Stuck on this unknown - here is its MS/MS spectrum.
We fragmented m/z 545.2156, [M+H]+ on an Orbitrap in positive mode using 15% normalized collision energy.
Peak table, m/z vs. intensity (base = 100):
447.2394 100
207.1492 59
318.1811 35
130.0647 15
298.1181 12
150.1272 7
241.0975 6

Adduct [M+H]+ -> M = 545.2156 - 1.0073 = 544.2083 Da
Mass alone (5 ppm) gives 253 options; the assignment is C26H33N4O7P, error -0.7 ppm, RDBE 13.
Fragment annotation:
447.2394 C26H31N4O3+, loss of phosphoric acid (H3O4P)
318.1811 C17H24N3O3+, loss of C9H10NO4P
298.1181 C16H16N3O3+, loss of C10H18NO4P
241.0975 C14H13N2O2+, loss of C12H21N2O5P
207.1492 C12H19N2O+, loss of C14H15N2O6P
150.1272 C10H16N+, loss of C16H18N3O7P
130.0647 C9H8N+, loss of C17H26N3O7P; indolylmethyl (quinolinium)
Confirmed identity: BRCA1-IN-2, C26H33N4O7P, O=C(CNC(=O)C(COP(=O)(O)O)NC(=O)CCc1c[nH]c2ccccc12)NCCCCc1ccccc1
